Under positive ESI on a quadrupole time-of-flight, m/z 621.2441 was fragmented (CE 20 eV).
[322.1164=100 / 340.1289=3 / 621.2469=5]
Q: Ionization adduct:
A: [2M+Na]+
Q: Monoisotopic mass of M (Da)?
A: 299.1270
Q: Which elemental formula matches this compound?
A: C16H17N3O3
Q: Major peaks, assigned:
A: 322.1164 C16H17N3NaO3+
Q: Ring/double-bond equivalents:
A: 10
